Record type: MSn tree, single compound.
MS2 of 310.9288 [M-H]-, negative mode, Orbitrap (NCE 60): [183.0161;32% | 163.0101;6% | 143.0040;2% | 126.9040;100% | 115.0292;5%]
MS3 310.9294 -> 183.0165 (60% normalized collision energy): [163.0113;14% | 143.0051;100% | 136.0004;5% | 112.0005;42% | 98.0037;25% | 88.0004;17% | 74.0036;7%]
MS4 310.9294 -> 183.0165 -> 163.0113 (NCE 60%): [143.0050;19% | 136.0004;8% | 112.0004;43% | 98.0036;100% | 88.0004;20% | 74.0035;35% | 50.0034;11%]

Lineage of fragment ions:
C8H3F3IN2- -(HI)-> C8H2F3N2- -(FH)-> C8HF2N2-
1. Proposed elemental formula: C8H4F3IN2
2. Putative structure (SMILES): FC(F)(F)c1ccc2c(I)[nH]nc2c1
